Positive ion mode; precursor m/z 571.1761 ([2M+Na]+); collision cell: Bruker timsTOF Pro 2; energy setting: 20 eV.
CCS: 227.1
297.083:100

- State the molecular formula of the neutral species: C12H13F3N2O2
